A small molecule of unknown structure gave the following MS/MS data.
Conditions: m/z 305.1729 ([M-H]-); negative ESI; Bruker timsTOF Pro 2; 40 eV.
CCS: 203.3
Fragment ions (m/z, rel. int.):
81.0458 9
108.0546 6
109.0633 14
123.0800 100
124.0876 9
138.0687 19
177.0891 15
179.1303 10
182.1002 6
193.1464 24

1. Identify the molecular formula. C14H22N6O2
2. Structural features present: tertiary amine; morpholine
3. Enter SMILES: Cc1nnc(C2CN(Cc3n[nH]c(C(C)C)n3)CC(C)O2)o1
